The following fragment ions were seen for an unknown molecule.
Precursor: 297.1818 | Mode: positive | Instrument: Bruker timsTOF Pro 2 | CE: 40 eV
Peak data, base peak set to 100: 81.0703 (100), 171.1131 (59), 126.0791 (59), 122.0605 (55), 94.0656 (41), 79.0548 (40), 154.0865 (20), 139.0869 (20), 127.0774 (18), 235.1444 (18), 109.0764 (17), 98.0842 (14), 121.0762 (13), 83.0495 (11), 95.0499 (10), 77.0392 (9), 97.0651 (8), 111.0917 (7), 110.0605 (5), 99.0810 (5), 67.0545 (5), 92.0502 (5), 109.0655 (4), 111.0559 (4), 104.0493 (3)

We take [M+H]+, so the intact neutral weighs 297.1818 - 1.0073 = 296.1745 Da.
We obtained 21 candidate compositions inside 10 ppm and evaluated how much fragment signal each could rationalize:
C8H24N8O2S +0.8 ppm, 56%
C15H24N2O4 +3.1 ppm, 97%
C13H21FN6O -5.3 ppm, 97%
C9H25N6O3P +6.6 ppm, 52%
C15H25ClN4 -7.6 ppm, 56%
Candidate C15H24N2O4 preferred (+3.1 ppm, RDBE 5); candidates such as C13H21FN6O achieve the same coverage only with more heteroatom kinds.
Candidate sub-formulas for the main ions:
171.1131 C8H15N2O2+, loss of C7H10O2
126.0791 C6H10N2O+, loss of C9H15O3
122.0605 C7H8NO+, loss of C8H17NO3
81.0703 C6H9+, loss of C9H16N2O4
79.0548 C6H7+, loss of C9H18N2O4
Output: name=3-[4-(methoxymethyl)oxan-4-yl]-5-(oxepan-4-yl)-1,2,4-oxadiazole; formula=C15H24N2O4; smiles=COCC1(c2noc(C3CCCOCC3)n2)CCOCC1
